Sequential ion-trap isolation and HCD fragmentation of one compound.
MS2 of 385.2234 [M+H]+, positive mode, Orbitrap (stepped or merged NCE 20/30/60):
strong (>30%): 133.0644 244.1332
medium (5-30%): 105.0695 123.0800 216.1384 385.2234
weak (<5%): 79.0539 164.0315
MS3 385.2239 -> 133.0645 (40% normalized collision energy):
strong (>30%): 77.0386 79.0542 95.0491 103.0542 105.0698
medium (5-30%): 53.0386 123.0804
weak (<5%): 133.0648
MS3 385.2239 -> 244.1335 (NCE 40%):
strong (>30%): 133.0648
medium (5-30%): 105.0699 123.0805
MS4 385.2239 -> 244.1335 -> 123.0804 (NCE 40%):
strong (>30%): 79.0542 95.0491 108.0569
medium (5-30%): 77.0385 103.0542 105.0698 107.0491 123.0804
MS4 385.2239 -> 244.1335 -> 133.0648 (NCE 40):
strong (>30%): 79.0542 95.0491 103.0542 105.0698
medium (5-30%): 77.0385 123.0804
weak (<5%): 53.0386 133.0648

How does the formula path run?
C21H29N4O3+ -(C12H20N4O2)-> C9H9O+
C21H29N4O3+ -(C6H11N3O)-> C15H18NO2+ -(C6H9NO)-> C9H9O+
formula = C21H28N4O3
smiles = COCCn1ccc(NC(=O)C2CCCN(C(=O)c3cc(C)cc(C)c3)C2)n1
name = 1-(3,5-dimethylbenzoyl)-N-[1-(2-methoxyethyl)-1H-pyrazol-3-yl]piperidine-3-carboxamide
